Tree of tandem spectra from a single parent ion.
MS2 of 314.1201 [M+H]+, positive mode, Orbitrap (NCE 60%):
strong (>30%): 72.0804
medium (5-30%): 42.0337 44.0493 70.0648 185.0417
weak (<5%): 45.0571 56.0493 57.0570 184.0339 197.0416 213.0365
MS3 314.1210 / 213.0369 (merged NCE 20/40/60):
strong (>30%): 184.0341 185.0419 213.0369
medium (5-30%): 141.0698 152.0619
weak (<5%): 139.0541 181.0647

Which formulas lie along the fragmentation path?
C18H20NO2S+, minus C5H11NO gives C13H9OS+
So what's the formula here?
C18H19NO2S
Predicted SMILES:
CN(C)CCOc1ccc2c(c1)Sc1ccccc1CC2=O
